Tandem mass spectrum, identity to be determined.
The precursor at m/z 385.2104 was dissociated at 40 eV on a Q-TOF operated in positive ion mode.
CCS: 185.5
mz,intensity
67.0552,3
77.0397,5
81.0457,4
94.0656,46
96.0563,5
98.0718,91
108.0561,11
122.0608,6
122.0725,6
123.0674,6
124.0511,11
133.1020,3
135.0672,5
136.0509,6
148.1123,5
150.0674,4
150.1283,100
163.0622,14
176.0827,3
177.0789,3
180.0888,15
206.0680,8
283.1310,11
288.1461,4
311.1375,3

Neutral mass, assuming [M+H]+: 385.2104 - 1.0073 = 384.2031 Da.
Elemental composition C18H24N8O2 (+2.3 ppm, RDBE 11), picked from 65 formulas within 10 ppm.
Subformula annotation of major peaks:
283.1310 C14H15N6O+, loss of C4H10N2O
180.0888 C7H10N5O+, loss of C11H15N3O
124.0511 C5H6N3O+, loss of C13H19N5O
108.0561 C5H6N3+, loss of C13H19N5O2
98.0718 C4H8N3+, loss of C14H17N5O2
Conclusion: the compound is CC(C)Cn1nnc2c1CC(c1nc(CC(=O)Nc3ccn(C)n3)no1)CC2, formula C18H24N8O2.
